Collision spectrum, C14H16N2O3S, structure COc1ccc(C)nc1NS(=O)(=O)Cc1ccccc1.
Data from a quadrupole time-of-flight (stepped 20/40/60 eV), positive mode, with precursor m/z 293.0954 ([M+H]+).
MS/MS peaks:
**DOMINANT [>30%]** 91.055 [C7H7+] 229.134
**INTERMEDIATE [5-30%]** 137.072 [C7H9N2O+] 138.079 [C7H10N2O+] 185.039 [C7H9N2O2S+] 293.096 [C14H17N2O3S+]
Ion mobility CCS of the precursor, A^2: 156.4
